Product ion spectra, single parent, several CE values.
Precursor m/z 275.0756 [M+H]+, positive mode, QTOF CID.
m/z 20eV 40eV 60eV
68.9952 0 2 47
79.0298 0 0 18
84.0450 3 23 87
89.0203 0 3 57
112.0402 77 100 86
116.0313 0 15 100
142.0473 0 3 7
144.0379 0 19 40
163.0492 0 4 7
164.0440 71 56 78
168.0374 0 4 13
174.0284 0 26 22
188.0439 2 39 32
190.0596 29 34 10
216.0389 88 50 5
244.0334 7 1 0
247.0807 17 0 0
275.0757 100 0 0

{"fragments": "247.0807 C9H10F3N4O+; 216.0389 C8H5F3N3O+; 190.0596 C7H7F3N3+; 188.0439 C7H5F3N3+; 174.0284 C6H3F3N3+; 164.0440 C5H5F3N3+; 112.0402 C5H6NO2+; 84.0450 C4H6NO+", "formula": "C10H9F3N4O2", "smiles": "CN1C(=O)CC(Nc2ccc(C(F)(F)F)nn2)C1=O"}
